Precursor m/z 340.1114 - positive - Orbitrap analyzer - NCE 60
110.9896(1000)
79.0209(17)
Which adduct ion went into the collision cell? [M+H]+. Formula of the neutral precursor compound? C18H17N3O2S. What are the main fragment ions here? 110.9896 C5H3OS+. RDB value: 12. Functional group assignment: amide, benzene ring, pyrrolidine, thiophene. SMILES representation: Cc1noc(C2CN(C(=O)c3cccs3)CC2c2ccccc2)n1.
